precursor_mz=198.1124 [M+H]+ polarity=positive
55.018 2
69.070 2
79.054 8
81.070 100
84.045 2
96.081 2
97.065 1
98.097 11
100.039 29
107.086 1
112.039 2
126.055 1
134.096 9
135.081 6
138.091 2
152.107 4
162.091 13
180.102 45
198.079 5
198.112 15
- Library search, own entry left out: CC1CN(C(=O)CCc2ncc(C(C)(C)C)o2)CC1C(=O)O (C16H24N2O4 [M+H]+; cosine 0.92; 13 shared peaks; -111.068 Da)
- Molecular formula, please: C10H15NO3
- The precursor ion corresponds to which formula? C10H16NO3+
- Formula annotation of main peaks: 180.102 C10H14NO2+; 162.091 C10H12NO+; 152.107 C9H14NO+; 135.081 C9H11O+; 134.096 C9H12N+; 98.097 C6H12N+
- Best-matching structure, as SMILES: o1c(C(C)(C)C)cnc1CCC(=O)O
- Instrument: Orbitrap ID-X
- Collision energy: 30% (normalized)
